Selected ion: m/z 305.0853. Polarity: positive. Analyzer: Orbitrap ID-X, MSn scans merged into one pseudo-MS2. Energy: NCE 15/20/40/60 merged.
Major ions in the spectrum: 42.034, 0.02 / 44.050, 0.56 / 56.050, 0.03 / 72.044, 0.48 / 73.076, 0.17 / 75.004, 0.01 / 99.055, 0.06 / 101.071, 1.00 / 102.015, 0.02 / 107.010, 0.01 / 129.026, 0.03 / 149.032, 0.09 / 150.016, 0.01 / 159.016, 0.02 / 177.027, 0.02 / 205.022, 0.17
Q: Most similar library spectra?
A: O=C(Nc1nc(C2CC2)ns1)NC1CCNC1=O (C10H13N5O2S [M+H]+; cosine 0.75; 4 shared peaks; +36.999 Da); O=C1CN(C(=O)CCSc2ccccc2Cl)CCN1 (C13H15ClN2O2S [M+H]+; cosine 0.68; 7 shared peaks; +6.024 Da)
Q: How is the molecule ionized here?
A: [M+H]+
Q: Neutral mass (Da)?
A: 304.0783
Q: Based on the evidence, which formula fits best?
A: C11H11F3N4O3
Q: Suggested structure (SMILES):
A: O=C1CN(C(=O)Nc2cc(C(F)(F)F)c[nH]c2=O)CCN1
